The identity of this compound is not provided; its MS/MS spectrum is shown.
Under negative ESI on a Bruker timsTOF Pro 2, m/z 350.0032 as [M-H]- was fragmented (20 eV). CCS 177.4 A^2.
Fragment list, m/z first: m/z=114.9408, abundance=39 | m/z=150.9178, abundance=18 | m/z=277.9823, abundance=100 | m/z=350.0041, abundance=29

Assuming [M-H]-, what neutral mass results? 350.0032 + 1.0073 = 351.0105 Da.
Candidates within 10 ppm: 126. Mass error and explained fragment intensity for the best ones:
C13H15Cl2NO4S +1.7 ppm, 100%
C10H14N3O5PS2 -2.2 ppm, 100%
C11H14ClN3O4S2 -2.7 ppm, 100%
Equally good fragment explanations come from C13H15Cl2NO4S and C10H14N3O5PS2. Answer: C13H15Cl2NO4S, with +1.7 ppm error and RDBE 6.
What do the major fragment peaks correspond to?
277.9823 C10H10Cl2NO2S-, loss of C3H4O2
150.9178 C4HCl2S-, loss of C9H13NO4
114.9408 C4ClS-, loss of C9H14ClNO4
Portions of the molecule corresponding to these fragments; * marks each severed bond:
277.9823 *N(C(=O)c1cc(Cl)sc1Cl)C1CCOCC1
150.9178 *c1cc(Cl)sc1Cl
The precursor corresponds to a C13H15Cl2NO4S species with structure O=C(c1cc(Cl)sc1Cl)N(CCC(=O)O)C1CCOCC1.
